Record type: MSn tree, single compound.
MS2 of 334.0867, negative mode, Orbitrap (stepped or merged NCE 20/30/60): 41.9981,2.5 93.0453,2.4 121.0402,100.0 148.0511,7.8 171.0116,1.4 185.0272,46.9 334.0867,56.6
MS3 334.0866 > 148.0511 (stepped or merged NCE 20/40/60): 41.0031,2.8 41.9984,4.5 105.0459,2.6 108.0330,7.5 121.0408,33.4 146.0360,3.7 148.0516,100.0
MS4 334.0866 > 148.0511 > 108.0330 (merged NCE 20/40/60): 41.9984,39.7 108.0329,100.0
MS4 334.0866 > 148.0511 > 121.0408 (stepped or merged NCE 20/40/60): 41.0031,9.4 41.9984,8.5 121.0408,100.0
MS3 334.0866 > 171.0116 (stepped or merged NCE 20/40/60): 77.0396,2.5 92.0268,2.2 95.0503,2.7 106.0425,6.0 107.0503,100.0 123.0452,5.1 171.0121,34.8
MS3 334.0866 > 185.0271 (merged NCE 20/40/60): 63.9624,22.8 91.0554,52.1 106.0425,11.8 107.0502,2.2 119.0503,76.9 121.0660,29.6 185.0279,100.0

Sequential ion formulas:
C15H16N3O4S- -(C8H10O3S)-> C7H6N3O- -(C2H2N)-> C5H4N2O-
C15H16N3O4S- -(C8H10O3S)-> C7H6N3O- -(CHN)-> C6H5N2O-
C15H16N3O4S- -(C8H9N3O)-> C7H7O3S-
C15H16N3O4S- -(C7H7N3O)-> C8H9O3S-
adduct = [M-H]-
formula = C15H17N3O4S
smiles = COc1ccc(C)cc1S(=O)(=O)N1CCc2nc[nH]c(=O)c2C1
name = 6-(2-methoxy-5-methylbenzenesulfonyl)-3H,4H,5H,6H,7H,8H-pyrido[4,3-d]pyrimidin-4-one
